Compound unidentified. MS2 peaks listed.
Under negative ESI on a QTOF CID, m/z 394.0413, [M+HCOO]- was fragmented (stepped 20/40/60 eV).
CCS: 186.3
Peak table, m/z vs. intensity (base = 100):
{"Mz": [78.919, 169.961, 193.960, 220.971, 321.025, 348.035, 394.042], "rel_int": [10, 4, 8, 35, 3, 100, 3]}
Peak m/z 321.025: C14H14BrN2O2-. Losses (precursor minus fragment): CH2O2 (formic acid from the adduct) to 348.035. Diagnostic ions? 78.919 = bromide. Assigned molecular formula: C15H16BrN3O2. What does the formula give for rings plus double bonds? 9. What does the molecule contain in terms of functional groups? amide, benzene ring, pyrazole, aryl bromide. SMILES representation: c1c(C(=O)NCC2CCOC2)cnn1-c1ccc(Br)cc1. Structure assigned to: 1-(4-bromophenyl)-N-[(oxolan-3-yl)methyl]-1H-pyrazole-4-carboxamide.
